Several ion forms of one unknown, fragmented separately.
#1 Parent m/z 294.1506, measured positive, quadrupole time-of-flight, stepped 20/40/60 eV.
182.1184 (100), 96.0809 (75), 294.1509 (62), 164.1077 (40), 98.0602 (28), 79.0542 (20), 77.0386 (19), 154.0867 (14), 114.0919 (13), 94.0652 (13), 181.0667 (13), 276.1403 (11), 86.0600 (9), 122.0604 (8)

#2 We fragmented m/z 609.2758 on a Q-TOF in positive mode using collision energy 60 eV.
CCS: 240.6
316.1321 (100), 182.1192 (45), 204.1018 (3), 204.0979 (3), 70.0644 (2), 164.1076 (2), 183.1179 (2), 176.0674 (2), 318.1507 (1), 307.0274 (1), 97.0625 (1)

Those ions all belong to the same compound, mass 293.1433 from 294.1506 as [M+H]+, 293.1433 from 609.2758 as [2M+Na]+.
Write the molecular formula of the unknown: C16H20FNO3. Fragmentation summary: from the [M+H]+ precursor, 154.0867 C8H12NO2+, 98.0602 C5H8NO+, 96.0809 C6H10N+, 79.0542 C6H7+, 77.0386 C6H5+. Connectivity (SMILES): O=C(CCCOc1ccccc1F)N1CC(O)C2(CC2)C1.
